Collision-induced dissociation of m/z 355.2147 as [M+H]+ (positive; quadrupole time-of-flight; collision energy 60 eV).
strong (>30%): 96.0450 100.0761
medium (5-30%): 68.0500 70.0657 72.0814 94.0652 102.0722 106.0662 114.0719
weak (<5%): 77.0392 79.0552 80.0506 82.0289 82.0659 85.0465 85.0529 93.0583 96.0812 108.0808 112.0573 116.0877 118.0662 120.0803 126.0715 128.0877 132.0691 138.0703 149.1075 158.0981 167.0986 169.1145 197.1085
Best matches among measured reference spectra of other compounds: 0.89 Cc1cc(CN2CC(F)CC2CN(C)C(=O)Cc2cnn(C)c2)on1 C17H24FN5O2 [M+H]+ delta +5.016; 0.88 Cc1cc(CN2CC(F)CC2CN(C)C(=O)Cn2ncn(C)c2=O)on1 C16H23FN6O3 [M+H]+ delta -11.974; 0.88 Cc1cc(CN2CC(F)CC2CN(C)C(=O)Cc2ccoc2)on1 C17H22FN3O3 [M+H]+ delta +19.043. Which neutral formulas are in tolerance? C12H31ClN8S (-1.9 ppm), C17H27FN4O3 (+2.0 ppm), C11H28FN8O2P (+4.9 ppm), C13H23FN10O (+9.6 ppm); 38 CHNOPSFCl formulas within 10 ppm. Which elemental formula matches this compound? C17H27FN4O3. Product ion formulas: 114.0719 C6H9FN+, 102.0722 C5H9FN+, 100.0761 C5H10NO+, 96.0450 C5H6NO+, 94.0652 C6H8N+, 72.0814 C4H10N+, 70.0657 C4H8N+, 68.0500 C4H6N+. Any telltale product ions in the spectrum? 100.0761 = methylene-morpholinium; 70.0657 = pyrrolinium (proline/pyrrolidine immonium). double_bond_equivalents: 6. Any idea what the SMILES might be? Cc1cc(CN2CC(F)CC2CN(C)C(=O)C2CN(C)CCO2)on1.
